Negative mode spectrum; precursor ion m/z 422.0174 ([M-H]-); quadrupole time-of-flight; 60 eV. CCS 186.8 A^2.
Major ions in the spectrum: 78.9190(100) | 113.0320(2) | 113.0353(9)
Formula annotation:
C17H18BrN3O3S
Composition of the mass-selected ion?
C17H17BrN3O3S-
Identify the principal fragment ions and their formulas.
113.0353 C4H5N2O2-, 78.9190 Br-
Which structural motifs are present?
amide; benzene ring; thiophene; aryl bromide
Report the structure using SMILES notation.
CC(NC(=O)CNC(=O)CNC(=O)c1cccs1)c1ccccc1Br
